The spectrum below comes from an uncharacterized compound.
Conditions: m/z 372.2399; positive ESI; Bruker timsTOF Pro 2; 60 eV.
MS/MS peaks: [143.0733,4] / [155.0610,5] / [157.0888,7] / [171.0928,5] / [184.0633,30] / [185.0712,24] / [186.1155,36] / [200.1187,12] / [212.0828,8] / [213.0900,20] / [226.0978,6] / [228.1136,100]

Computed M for [M+H]+: 372.2399 - 1.0073 = 371.2326
Within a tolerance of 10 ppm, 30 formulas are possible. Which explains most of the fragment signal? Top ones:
C20H29N5O2 +1.3 ppm, 100%
C15H30ClN9 +3.6 ppm, 73%
C13H34FN7S2 +6.8 ppm, 73%
C18H28F3N5 +7.9 ppm, 70%
C15H27F2N9 -8.4 ppm, 72%
Top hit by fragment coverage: C20H29N5O2 [+1.3 ppm, RDBE 9]
Here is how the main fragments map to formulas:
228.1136 C13H14N3O+, loss of C7H16N2O
226.0978 C13H12N3O+, loss of C7H18N2O
212.0828 C12H10N3O+, loss of C8H20N2O
200.1187 C12H14N3+, loss of C8H16N2O2
186.1155 C12H14N2+, loss of C8H16N3O2
185.0712 C11H9N2O+, loss of C9H21N3O
171.0928 C11H11N2+, loss of C9H19N3O2
155.0610 C10H7N2+, loss of C10H23N3O2
143.0733 C10H9N+, loss of C10H21N4O2
Fragment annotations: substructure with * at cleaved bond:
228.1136 *C(=O)NCc1cc(N(C)C)nc2ccccc12
226.0978 *C(=O)NCc1cc(N(C)C)nc2ccccc12
200.1187 *NCc1cc(N(C)C)nc2ccccc12
186.1155 *Cc1cc(N(C)C)nc2ccccc12
Result: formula C20H29N5O2, SMILES C(C1CN(C(=O)NCc2cc(N(C)C)nc3ccccc23)CCO1)N(C)C
